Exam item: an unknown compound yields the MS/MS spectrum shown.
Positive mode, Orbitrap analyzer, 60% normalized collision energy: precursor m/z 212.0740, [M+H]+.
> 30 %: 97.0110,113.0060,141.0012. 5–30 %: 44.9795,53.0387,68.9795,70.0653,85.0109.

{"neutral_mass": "211.0667", "precursor_ion": "C10H14NO2S+", "fragments": "141.0012 C6H5O2S+; 113.0060 C5H5OS+; 97.0110 C5H5S+; 85.0109 C4H5S+; 70.0653 C4H8N+; 53.0387 C4H5+", "neutral_losses": "C4H9N (pyrrolidine) to 141.0012", "diagnostic_ions": "70.0653 = pyrrolinium (proline/pyrrolidine immonium)", "formula": "C10H13NO2S", "rdbe": "5", "groups": "carboxylic acid, tertiary amine, pyrrolidine, thiophene", "smiles": "O=C(O)c1ccc(CN2CCCC2)s1"}
